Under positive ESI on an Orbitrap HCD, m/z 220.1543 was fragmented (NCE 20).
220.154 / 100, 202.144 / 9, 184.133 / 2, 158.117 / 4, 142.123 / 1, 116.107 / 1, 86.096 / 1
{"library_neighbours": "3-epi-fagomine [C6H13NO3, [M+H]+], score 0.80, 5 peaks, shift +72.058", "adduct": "[M+H]+", "candidate_formulas": "C10H21NO4 (-0.2 ppm)", "formula": "C10H21NO4", "fragments": "202.144 C10H20NO3+, 158.117 C8H16NO2+", "rdbe": "1", "smiles": "CCCCN1CC(O)C(O)C(O)C1CO", "name": "Miglustat"}
